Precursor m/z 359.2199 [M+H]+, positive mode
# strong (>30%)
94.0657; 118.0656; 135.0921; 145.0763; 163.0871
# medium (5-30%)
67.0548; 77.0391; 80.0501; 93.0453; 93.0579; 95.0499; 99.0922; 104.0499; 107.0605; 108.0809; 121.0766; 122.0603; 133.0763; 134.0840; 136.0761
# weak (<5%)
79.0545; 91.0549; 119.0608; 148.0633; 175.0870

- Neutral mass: 358.2117
- Molecular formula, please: C18H26N6O2
- Identify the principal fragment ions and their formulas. 163.0871 C9H11N2O+, 145.0763 C9H9N2+, 135.0921 C8H11N2+
- In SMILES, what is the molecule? N1(C(=O)c2cnc(C)nc2C(C)C)CCN(Cc2noc(CC)n2)CC1
- MS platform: Bruker timsTOF Pro 2
- Which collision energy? 60 eV
- CCS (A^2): 192.3
